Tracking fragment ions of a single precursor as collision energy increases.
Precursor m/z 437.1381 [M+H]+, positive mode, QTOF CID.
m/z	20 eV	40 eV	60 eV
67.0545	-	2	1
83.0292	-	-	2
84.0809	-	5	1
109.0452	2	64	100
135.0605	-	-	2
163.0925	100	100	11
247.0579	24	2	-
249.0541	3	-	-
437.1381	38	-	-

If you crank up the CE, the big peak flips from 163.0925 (C11H12F+) to 109.0452 (C7H6F+).
{"formula": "C21H25FN2O3S2", "smiles": "O=C(N1CCC(NS(=O)(=O)c2cccs2)CC1)C1(c2ccccc2F)CCCC1", "name": "N-{1-[1-(2-fluorophenyl)cyclopentanecarbonyl]piperidin-4-yl}thiophene-2-sulfonamide"}
